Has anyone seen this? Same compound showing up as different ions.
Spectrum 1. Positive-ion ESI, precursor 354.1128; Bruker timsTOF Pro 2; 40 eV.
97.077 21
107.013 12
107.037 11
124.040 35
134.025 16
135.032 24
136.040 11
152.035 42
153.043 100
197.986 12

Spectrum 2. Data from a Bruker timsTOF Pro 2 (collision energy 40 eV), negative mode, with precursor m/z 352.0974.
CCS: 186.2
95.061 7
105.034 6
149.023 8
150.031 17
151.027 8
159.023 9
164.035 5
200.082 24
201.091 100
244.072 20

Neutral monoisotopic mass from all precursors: 353.1055 from 354.1128 as [M+H]+, 353.1047 from 352.0974 as [M-H]-.
{"formula": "C15H19N3O5S", "fragments": "from the [M-H]- precursor, 159.023 C5H7N2O2S-, 151.027 C7H5NO3-, 149.023 C8H5O3-, 105.034 C7H5O-, 95.061 C5H7N2-", "smiles": "c1c(C(=O)O)ccc(OCCC)c1NS(=O)(=O)c1c(C)cnn1C"}
